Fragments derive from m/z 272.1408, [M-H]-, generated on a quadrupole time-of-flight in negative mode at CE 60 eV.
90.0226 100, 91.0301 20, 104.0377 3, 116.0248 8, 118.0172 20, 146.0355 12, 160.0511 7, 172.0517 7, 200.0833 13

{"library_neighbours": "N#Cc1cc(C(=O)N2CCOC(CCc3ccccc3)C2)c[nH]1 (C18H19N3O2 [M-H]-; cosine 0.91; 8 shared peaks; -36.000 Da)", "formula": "C15H19N3O2", "fragments": "118.0172 C6H2N2O-; 91.0301 C5H3N2-; 90.0226 C5H2N2-", "groups": "amide; nitrile; piperidine", "smiles": "N#Cc1cc(C(=O)N2CCCC(OCC3CC3)C2)c[nH]1", "name": "4-[3-(cyclopropylmethoxy)piperidine-1-carbonyl]-1H-pyrrole-2-carbonitrile"}
